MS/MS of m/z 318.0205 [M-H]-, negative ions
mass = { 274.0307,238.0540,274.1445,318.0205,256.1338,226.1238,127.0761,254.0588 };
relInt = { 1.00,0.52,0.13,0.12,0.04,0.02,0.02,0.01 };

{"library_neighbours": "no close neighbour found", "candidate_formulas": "C18H6FNO4 (-1.0 ppm), C12H14ClNO5S (-1.1 ppm), C13H7ClFN5O2 (+1.7 ppm), C8H12F2NO8P (+2.9 ppm); 39 CHNOPSFCl formulas within 5 ppm", "formula": "C12H14ClNO5S", "fragments": "274.0307 C11H13ClNO3S-; 238.0540 C11H12NO3S-", "smiles": "CC1(CNS(=O)(=O)c2ccc(C(=O)O)c(Cl)c2)COC1", "instrument": "Orbitrap ID-X", "collision_energy": "NCE 15%"}
